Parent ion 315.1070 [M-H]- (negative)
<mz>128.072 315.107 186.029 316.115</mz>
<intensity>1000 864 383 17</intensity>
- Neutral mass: 316.1147
- What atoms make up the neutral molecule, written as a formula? C13H15F3N4O2
- Key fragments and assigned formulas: 186.029 C7H3F3N3-, 128.072 C6H10NO2-
- What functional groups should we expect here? amide, alcohol, imidazole, trifluoromethyl
- Give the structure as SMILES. CC(C)C(CO)NC(=O)c1nc(C(F)(F)F)n2ccncc12
- Instrument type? Bruker timsTOF Pro 2
- Energy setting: 20 eV
- CCS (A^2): 169.5
